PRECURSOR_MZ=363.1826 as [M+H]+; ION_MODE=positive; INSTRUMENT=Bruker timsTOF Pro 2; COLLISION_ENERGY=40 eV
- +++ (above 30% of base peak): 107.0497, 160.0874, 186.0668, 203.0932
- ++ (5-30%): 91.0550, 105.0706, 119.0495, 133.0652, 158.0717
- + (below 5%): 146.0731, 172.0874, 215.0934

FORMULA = C21H22N4O2
SMILES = Cn1cnc(-c2ccc(C(=O)NCc3ccccc3OCC3CC3)cc2)n1
